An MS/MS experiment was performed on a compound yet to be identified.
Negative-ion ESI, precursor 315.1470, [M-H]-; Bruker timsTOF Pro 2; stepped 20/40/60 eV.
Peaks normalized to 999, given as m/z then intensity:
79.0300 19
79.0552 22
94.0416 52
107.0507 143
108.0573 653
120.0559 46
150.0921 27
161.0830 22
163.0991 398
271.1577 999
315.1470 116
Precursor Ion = C16H19N4O3-
Fragments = 271.1577 C15H19N4O-, 163.0991 C8H11N4-, 120.0559 C6H6N3-, 108.0573 C5H6N3-, 107.0507 C7H7O-, 94.0416 C4H4N3-
Formula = C16H20N4O3
Rdbe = 9
Smiles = Cc1cc(C(C)N2CCN(c3cnccn3)CC2)oc1C(=O)O
Name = 3-methyl-5-{1-[4-(pyrazin-2-yl)piperazin-1-yl]ethyl}furan-2-carboxylic acid
